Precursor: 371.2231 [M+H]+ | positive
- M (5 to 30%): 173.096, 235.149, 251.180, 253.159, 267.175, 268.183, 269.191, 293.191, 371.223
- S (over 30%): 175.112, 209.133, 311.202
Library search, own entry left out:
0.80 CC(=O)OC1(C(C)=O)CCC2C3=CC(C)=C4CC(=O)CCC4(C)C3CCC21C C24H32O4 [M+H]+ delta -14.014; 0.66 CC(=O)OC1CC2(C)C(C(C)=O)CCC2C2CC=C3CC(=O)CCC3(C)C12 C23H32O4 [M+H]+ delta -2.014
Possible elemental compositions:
C13H31FN6O3S (-1.1 ppm), C14H35N4O3PS (-2.5 ppm), C23H30O4 (+3.8 ppm); 25 CHNOPSFCl formulas within 5 ppm
Top-ranked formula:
C23H30O4
Losses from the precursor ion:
C2H4O2 (acetic acid) to 311.202
What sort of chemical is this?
Lipids and lipid-like molecules > Steroids and steroid derivatives > Pregnane steroids
Which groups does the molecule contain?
ester, ketone, steroid-type tetracycle
Structure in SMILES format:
CC(=O)OC1(C(C)=O)CCC2C3C=C(C)C4=CC(=O)CCC4C3CCC21C
Name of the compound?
Nomegestrol acetate
MS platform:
Orbitrap ID-X
CE:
NCE 20%
